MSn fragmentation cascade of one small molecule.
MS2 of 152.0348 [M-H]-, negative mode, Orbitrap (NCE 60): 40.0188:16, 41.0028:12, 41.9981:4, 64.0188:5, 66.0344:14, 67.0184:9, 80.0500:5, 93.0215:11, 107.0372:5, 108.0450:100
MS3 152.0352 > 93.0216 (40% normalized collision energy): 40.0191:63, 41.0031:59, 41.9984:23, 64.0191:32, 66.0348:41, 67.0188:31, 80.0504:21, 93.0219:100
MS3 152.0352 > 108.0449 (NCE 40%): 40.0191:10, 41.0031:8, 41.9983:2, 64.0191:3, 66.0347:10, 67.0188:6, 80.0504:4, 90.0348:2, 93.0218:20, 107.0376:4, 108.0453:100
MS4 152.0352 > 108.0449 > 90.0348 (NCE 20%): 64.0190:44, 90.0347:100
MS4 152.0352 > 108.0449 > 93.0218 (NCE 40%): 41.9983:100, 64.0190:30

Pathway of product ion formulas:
C7H6NO3- -(C2H3O2)-> C5H3NO-
C7H6NO3- -(CO2)-> C6H6NO- -(H2O)-> C6H4N-
C7H6NO3- -(CO2)-> C6H6NO- -(CH3)-> C5H3NO-
1. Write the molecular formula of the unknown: C7H7NO3
2. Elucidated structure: Cc1cc[nH]c(=O)c1C(=O)O
